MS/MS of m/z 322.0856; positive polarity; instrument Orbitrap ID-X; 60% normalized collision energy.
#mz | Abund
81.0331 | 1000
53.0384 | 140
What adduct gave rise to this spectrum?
[M+H]+
Which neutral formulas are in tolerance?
C14H15N3O4S (0.0 ppm), C10H18ClF2NO6 (-2.3 ppm), C11H13F2N3O6 (+3.4 ppm), C8H18Cl2FN5O3 (+3.9 ppm), C17H14F3NS (-4.9 ppm); 37 CHNOPSFCl formulas within 5 ppm
Empirical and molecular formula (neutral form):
C14H15N3O4S
Annotated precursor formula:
C14H16N3O4S+
Structure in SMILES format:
O=C(c1cnccn1)N1CCC(S(=O)(=O)Cc2ccco2)C1
